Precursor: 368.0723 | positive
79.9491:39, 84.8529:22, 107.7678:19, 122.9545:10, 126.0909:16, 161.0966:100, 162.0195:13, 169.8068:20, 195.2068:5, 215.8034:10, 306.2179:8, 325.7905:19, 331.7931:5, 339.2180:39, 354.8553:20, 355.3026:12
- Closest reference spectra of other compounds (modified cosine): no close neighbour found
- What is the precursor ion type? [M+H]+
- Determine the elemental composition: C17H18ClNO4S
- Any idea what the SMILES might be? Cc1cc(Cl)cc2c1N(C(=O)c1ccc(CS(C)(=O)=O)o1)CCC2
- Instrument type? Bruker timsTOF Pro 2
- Which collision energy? 20/40/60 eV combined
- Collision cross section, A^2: 191.4
